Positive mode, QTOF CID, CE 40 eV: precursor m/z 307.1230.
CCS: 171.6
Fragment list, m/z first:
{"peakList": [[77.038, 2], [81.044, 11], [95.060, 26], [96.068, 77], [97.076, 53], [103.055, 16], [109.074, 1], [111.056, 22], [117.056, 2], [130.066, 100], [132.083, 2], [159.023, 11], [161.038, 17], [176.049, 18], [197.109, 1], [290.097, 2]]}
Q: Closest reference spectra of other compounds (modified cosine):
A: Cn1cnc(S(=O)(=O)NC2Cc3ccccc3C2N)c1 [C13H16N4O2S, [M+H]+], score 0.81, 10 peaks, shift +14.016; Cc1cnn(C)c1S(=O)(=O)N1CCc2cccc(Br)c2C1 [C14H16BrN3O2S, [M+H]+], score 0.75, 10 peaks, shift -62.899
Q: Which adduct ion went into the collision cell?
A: [M+H]+
Q: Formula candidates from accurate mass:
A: C14H18N4O2S (+2.2 ppm), C11H22ClF3N2S (+4.2 ppm), C16H19ClN2O2 (+7.2 ppm), C8H18ClF3N6O (-8.3 ppm); 41 CHNOPSFCl formulas within 10 ppm
Q: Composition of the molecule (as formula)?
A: C14H18N4O2S
Q: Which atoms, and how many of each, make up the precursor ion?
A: C14H19N4O2S+
Q: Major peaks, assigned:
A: 161.038 C5H9N2O2S+, 130.066 C9H8N+, 103.055 C8H7+, 97.076 C5H9N2+, 96.068 C5H8N2+, 95.060 C5H7N2+, 81.044 C4H5N2+
Q: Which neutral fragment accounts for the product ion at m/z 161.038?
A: C9H10N2
Q: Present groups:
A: primary amine; sulfonamide; benzene ring; imidazole
Q: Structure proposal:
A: Cc1ncc(S(=O)(=O)NC2Cc3ccccc3C2N)n1C
